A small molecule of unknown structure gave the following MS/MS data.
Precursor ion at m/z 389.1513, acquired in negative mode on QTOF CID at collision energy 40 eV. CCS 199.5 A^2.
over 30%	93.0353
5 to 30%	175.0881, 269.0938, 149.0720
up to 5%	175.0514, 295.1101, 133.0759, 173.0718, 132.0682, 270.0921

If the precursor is [M-H]-, then M = 389.1513 + 1.0073 = 390.1586 Da.
Filtering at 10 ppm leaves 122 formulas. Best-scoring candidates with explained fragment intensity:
C16H22N8O2S -0.2 ppm, 100%
C16H28ClN4O3P -0.5 ppm, 100%
C23H22N2O4 +1.6 ppm, 100%
C13H20F2N8O4 +2.6 ppm, 100%
Candidate C23H22N2O4 preferred (+1.6 ppm, RDBE 14); candidates such as C16H22N8O2S achieve the same coverage only with more heteroatom kinds.
Taking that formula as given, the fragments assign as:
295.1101 C17H15N2O3-, loss of C6H6O
269.0938 C15H13N2O3-, loss of C8H8O
175.0514 C9H7N2O2-, loss of C14H14O2
149.0720 C8H9N2O-, loss of C15H12O3
93.0353 C6H5O-, loss of C17H16N2O3
Q: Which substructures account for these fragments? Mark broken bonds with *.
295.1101 *CCOc1ccccc1C(=O)Nc1ccc(NC(C)=O)cc1
269.0938 *Oc1ccccc1C(=O)Nc1ccc(NC(C)=O)cc1
175.0514 *C(=O)Nc1ccc(NC(C)=O)cc1
149.0720 *Nc1ccc(NC(C)=O)cc1
These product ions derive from CC(=O)Nc1ccc(NC(=O)c2ccccc2OCCOc2ccccc2)cc1, molecular formula C23H22N2O4.
